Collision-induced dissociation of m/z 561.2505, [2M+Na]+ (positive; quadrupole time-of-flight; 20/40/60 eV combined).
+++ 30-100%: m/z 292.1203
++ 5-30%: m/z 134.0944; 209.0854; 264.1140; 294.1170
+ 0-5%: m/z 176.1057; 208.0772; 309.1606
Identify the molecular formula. C11H19N5OS. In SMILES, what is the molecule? CN(C(=O)CSc1nnnn1C)C1CCCCC1.
